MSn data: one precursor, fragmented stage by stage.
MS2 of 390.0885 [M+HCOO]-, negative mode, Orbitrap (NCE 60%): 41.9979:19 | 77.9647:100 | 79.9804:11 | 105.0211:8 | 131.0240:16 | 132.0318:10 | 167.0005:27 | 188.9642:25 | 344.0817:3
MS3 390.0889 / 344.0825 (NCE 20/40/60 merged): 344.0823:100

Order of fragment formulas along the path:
C15H21ClN3O5S-, minus CH2O2 gives C14H19ClN3O3S-
formula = C14H20ClN3O3S
smiles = CC1CCCC(C)N1NC(=O)c1ccc(Cl)c(S(N)(=O)=O)c1
name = clopamide
